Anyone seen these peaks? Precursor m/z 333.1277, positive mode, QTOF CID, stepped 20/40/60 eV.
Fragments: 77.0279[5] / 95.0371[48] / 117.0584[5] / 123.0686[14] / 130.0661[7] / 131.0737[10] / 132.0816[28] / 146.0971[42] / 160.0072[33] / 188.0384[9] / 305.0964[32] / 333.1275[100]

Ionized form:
[M+H]+
So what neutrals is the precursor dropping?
C2H4 (ethylene) to 305.0964
Which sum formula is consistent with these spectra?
C17H20N2O3S
Resolved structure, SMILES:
C(C)Oc1ccc(S(=O)(=O)N2CCC(C)c3ccccc32)cn1
